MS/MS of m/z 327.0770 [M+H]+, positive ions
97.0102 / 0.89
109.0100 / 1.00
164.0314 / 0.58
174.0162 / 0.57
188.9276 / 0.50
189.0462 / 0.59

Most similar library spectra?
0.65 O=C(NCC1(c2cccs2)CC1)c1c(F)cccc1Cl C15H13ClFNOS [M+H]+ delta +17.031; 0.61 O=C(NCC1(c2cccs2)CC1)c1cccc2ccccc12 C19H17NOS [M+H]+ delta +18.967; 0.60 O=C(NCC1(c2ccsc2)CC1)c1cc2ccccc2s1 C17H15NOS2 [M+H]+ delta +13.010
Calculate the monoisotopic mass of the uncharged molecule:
326.0701
Best-fit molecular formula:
C15H13F3N2OS
Peak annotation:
174.0162 C7H3F3NO+, 109.0100 C6H5S+, 97.0102 C5H5S+
SMILES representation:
O=C(NCC1(c2ccsc2)CC1)c1ccc(C(F)(F)F)nc1
Instrument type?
Orbitrap ID-X
Energy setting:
NCE 60%
